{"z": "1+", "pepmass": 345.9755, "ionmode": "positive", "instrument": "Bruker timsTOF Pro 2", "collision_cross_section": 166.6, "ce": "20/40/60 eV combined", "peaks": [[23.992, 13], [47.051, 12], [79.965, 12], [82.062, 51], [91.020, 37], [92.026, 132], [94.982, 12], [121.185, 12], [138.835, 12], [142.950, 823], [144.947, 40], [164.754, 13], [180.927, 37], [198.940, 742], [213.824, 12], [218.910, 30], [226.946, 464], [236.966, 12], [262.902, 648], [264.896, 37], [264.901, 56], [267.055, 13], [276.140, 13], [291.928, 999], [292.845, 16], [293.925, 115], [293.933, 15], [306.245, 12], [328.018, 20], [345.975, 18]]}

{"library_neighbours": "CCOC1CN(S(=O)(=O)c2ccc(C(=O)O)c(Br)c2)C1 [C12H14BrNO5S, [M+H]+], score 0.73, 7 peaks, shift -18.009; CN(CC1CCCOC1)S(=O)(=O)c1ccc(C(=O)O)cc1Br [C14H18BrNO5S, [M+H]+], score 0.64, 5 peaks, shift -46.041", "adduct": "[M+H]+", "formula": "C12H12BrNO4S", "fragments": "180.927 C7H2BrO+; 92.026 C6H4O+", "smiles": "O=S(=O)(c1ccc(C(=O)O)c(Br)c1)N1CC=CCC1"}
